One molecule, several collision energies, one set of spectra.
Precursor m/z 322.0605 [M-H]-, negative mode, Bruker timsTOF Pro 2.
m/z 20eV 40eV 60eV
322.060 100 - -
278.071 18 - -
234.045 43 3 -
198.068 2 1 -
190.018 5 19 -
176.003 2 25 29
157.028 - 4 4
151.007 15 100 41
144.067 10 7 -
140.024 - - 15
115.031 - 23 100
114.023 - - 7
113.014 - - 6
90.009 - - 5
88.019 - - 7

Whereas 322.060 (C14H13ClN3O4-) is the most intense fragment under gentle conditions, 115.031 (C7H3N2-) prevails under harsh ones.
Fragment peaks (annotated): 278.071 C13H13ClN3O2-; 234.045 C11H9ClN3O-; 190.018 C9H5ClN3-; 176.003 C8H3ClN3-; 151.007 C7H4ClN2-; 144.067 C6H10NO3-; 115.031 C7H3N2-. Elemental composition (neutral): C14H14ClN3O4. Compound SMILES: CC1CN(C(=O)c2cnn3cccc(Cl)c23)CC(C(=O)O)O1.
